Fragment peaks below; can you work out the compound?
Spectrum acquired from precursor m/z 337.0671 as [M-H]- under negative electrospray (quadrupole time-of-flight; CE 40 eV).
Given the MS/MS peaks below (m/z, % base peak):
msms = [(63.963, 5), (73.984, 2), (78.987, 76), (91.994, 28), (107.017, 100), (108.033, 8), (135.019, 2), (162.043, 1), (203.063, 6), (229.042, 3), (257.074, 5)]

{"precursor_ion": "C15H14FN2O4S-", "fragments": "107.017 C3H7O2S-; 91.994 C2H4O2S-; 78.987 CH3O2S-", "formula": "C15H15FN2O4S", "rdbe": "9", "groups": "amide; sulfone; benzene ring; pyridine; aryl fluoride", "smiles": "CC(C(=O)Nc1ccc(Oc2ccc(F)cc2)nc1)S(C)(=O)=O"}
